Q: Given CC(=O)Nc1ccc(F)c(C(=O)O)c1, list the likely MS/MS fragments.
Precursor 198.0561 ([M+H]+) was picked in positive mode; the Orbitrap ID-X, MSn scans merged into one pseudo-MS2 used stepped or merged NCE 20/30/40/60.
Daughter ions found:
(180.046 100%)
(83.029 48%)
(110.040 29%)
(112.056 18%)
(108.044 16%)
(57.013 12%)
(65.038 10%)
(43.018 10%)
(138.035 8%)
(92.049 8%)
(152.051 6%)
(111.024 6%)
(75.023 6%)
(63.023 6%)
(139.019 5%)
(90.034 5%)
(198.056 5%)
(86.003 4%)
(128.051 4%)
(113.040 3%)
